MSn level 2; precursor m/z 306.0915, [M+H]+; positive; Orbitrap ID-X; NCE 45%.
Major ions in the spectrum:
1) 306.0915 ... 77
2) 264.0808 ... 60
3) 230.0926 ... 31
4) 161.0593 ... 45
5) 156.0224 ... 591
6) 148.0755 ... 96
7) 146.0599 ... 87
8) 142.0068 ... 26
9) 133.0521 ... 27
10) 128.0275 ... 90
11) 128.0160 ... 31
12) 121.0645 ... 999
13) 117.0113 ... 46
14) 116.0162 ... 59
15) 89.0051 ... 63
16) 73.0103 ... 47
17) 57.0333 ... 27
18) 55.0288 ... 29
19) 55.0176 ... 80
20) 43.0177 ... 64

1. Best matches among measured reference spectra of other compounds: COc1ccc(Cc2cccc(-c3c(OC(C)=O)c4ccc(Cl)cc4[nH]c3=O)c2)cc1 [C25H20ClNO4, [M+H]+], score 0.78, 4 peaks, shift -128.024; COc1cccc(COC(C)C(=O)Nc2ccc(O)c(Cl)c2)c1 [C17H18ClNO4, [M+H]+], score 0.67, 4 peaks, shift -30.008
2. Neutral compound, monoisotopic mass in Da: 305.0834
3. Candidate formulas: C14H13ClFN5 (-0.4 ppm), C8H14F3N3O6 (+2.5 ppm), C14H15N3O3S (+2.7 ppm), C12H20NO4PS (-2.8 ppm), C10H14F2N5O2P (-3.6 ppm); 26 CHNOPSFCl formulas within 5 ppm
4. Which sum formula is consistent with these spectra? C14H15N3O3S
5. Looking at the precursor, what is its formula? C14H16N3O3S+
6. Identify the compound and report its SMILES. COc1ccc(Cc2n[nH]c(SCC(C)=O)nc2=O)cc1
